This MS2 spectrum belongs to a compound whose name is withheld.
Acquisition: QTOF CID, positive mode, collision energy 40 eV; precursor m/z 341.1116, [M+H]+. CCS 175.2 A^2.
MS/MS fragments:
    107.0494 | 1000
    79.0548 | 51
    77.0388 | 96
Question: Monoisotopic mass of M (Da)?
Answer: 340.1035
Question: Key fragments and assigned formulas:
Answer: 107.0494 C7H7O+; 77.0388 C6H5+
Question: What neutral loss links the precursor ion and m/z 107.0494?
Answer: C9H9F3N2O2
Question: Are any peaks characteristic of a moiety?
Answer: 77.0388 = phenyl
Question: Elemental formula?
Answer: C16H15F3N2O3
Question: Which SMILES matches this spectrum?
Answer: CN(Cc1cccc(O)c1)C(=O)c1cccc(OCC(F)(F)F)n1
